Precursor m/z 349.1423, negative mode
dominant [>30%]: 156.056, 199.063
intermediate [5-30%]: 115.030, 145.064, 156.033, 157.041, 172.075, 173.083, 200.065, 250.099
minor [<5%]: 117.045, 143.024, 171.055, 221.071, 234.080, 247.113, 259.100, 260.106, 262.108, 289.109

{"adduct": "[M-H]-", "formula": "C18H18N6O2", "fragments": "250.099 C15H12N3O-, 199.063 C10H7N4O-, 173.083 C9H9N4-, 157.041 C9H5N2O-, 156.056 C9H6N3-", "groups": "amide; urea; benzene ring", "smiles": "Cc1nc(-c2cccc(NC(=O)c3ccc(CNC(N)=O)cc3)c2)n[nH]1", "instrument": "Bruker timsTOF Pro 2", "collision_energy": "60 eV", "ccs": "179.8"}
